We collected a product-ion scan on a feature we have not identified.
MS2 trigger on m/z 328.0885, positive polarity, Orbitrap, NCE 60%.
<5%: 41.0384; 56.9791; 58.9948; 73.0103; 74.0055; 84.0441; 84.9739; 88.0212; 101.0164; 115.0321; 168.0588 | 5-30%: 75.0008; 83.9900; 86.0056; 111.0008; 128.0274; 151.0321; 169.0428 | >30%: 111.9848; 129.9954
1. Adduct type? [M+H]+
2. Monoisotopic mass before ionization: 327.0824
3. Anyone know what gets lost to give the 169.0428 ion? C5H9N3OS
4. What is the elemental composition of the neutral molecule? C12H17N5O2S2
5. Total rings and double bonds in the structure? 7
6. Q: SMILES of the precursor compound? COCCc1nsc(NC(C)CNC(=O)c2ccsn2)n1
